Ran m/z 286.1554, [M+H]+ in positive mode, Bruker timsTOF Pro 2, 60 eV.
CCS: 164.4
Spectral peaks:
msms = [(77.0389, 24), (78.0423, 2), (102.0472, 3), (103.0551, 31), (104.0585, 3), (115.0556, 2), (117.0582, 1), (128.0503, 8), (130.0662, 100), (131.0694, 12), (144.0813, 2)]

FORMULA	C16H19N3O2
PRECURSOR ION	C16H20N3O2+
SMILES	NC(=O)C1CCCN(C(=O)Cn2ccc3ccccc32)C1
